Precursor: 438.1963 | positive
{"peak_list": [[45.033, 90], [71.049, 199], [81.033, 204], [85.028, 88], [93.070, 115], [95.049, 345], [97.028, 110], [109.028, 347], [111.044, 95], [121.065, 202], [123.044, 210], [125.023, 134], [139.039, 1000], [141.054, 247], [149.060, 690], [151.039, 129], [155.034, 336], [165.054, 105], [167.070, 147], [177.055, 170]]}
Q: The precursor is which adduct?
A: [M+NH4]+
Q: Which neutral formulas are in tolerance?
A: C20H25FN4O3S (-1.6 ppm), C18H28O11 (-1.6 ppm), C19H30Cl2F4O (+3.5 ppm), C22H28O6S (+4.3 ppm); 89 CHNOPSFCl formulas within 5 ppm
Q: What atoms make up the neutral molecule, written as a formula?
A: C18H28O11
Q: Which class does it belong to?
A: Organooxygen compounds / Carbohydrates and carbohydrate conjugates
Q: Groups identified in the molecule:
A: ester, alcohol, methoxy, glycoside
Q: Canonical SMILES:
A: COC(=O)C1=COC(OC2OC(CO)C(O)C(O)C2O)C2C(C)OC(OC)CC12
Q: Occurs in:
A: Cornus officinalis, Sarracenia purpurea, Sarracenia alata
Q: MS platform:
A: Orbitrap ID-X
Q: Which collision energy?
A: NCE 60%
